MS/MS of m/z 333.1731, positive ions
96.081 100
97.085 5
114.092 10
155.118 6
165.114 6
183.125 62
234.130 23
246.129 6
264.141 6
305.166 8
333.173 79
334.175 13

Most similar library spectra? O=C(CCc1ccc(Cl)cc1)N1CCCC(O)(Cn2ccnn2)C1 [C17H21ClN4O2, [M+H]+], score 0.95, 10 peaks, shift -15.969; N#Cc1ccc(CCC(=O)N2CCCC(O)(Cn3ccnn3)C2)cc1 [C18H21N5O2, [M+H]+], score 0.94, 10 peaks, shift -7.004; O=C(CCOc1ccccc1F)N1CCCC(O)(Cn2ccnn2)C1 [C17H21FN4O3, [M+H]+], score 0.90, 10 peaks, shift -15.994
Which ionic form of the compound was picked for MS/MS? [M+H]+
What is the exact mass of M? 332.1649
Possible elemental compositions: C16H28O5S (+0.2 ppm), C17H21FN4O2 (+2.9 ppm), C17H24N4OS (-3.8 ppm), C14H25ClF4N2 (+4.8 ppm); 39 CHNOPSFCl formulas within 10 ppm
Which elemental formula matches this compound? C17H21FN4O2
Rings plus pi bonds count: 9
Identify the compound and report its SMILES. O=C(CCc1ccc(F)cc1)N1CCCC(O)(Cn2ccnn2)C1
Instrument: Bruker timsTOF Pro 2
Energy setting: 20 eV
Collision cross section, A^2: 169.5
